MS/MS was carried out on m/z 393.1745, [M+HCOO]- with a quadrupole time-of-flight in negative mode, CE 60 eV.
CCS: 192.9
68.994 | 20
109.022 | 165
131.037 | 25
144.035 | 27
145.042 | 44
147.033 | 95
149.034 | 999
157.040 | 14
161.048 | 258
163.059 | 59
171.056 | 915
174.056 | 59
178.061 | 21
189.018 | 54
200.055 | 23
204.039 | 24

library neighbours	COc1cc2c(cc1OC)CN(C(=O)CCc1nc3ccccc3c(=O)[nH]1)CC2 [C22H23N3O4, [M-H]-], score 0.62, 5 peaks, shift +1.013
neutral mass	348.1773
formula	C15H23F3N4O2
fragments	149.034 C5H4F3N2-
smiles	O1C(C)(C)CC(NC(=O)NCc2cn(C)nc2C(F)(F)F)C1(C)C
